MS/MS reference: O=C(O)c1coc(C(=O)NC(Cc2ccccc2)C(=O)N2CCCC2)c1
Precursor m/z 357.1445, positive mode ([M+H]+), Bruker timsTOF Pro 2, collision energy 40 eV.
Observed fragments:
72.082 100
120.993 22
139.003 999
169.065 53
197.060 26
215.071 69
258.077 135
CCS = 185.0
